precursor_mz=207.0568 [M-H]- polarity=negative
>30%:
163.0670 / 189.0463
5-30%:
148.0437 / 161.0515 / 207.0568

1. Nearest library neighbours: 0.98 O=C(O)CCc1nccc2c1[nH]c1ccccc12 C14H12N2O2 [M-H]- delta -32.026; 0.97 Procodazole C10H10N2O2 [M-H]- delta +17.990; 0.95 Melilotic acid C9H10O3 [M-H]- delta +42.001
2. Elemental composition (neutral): C10H9FN2O2
3. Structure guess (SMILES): O=C(O)CCc1nc2c(F)cccc2[nH]1
4. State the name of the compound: 3-(4-fluoro-1H-1,3-benzodiazol-2-yl)propanoic acid
5. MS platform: Orbitrap ID-X
6. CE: 30% (normalized)
